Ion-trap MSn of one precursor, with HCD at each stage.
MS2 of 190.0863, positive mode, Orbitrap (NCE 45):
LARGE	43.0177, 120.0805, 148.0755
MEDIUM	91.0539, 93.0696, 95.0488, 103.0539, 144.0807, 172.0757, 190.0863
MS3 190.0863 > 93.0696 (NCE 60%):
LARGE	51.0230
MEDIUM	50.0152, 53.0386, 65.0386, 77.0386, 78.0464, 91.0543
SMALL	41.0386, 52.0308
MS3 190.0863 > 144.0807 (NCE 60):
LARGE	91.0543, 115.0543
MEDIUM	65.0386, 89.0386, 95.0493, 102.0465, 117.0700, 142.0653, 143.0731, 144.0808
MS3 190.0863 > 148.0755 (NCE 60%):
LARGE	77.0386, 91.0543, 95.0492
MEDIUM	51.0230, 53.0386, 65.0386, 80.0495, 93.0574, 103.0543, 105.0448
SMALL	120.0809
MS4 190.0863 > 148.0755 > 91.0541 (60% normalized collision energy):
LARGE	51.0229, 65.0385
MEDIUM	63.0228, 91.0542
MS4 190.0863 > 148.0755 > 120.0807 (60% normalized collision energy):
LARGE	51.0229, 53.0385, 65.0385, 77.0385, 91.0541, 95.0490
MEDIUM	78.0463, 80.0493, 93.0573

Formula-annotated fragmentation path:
C11H12NO2+ -(C4H3NO2)-> C7H9+
C11H12NO2+ -(CH2O2)-> C10H10N+
C11H12NO2+ -(C2H2O)-> C9H10NO+ -(C2H3NO)-> C7H7+
C11H12NO2+ -(C2H2O)-> C9H10NO+ -(CO)-> C8H10N+
ADDUCT: [M+H-H2O]+
FORMULA: C11H13NO3
NAME: 2-acetamido-3,5-dimethylbenzoic acid
SMILES: c1c(C)cc(C)c(NC(C)=O)c1C(=O)O
